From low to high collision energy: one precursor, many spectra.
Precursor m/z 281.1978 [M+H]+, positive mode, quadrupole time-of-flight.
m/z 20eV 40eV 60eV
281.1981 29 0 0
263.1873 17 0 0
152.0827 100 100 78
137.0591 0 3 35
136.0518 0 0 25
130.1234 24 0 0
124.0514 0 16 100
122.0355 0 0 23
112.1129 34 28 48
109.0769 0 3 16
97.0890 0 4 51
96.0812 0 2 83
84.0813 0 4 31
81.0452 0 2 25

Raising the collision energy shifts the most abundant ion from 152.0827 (C7H10N3O+) to 124.0514 (C5H6N3O+).
Fragments	263.1873 C14H23N4O+; 152.0827 C7H10N3O+; 137.0591 C8H9O2+; 136.0518 C6H6N3O+; 130.1234 C7H16NO+; 124.0514 C5H6N3O+; 122.0355 C5H4N3O+; 112.1129 C7H14N+
Formula	C14H24N4O2
Smiles	CCc1nn(C)cc1NC(=O)N1CCCC1C(C)(C)O
